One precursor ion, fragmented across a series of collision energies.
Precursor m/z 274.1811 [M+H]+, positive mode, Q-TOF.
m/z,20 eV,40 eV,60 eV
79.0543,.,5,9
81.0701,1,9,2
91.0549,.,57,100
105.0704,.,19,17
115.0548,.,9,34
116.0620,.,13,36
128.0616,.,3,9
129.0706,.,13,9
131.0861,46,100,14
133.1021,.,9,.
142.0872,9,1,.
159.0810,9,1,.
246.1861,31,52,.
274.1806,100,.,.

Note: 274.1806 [C17H24NO2+] is the top peak at low CE, replaced by 91.0549 [C7H7+] once the energy is high.
1. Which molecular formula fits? C17H23NO2
2. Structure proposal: Cc1ccccc1C1(C(=O)N2CC(C)C(CO)C2)CC1
